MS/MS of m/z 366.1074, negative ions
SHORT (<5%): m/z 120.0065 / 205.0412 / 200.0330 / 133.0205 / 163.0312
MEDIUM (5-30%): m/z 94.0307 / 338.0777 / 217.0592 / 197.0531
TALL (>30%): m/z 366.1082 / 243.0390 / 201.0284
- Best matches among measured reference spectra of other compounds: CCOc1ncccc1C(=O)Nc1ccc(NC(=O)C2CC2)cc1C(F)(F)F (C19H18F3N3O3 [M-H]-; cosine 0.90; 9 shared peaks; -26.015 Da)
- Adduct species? [M-H]-
- Mass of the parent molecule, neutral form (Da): 367.1144
- Formula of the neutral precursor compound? C17H16F3N3O3
- Precursor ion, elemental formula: C17H15F3N3O3-
- Groups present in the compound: amide, benzene ring, pyridine, trifluoromethyl
- Assigned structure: CCOc1ncccc1C(=O)Nc1ccc(NC(C)=O)cc1C(F)(F)F
- Instrument: Bruker timsTOF Pro 2
- Which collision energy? stepped 20/40/60 eV
- Collision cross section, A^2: 185.3
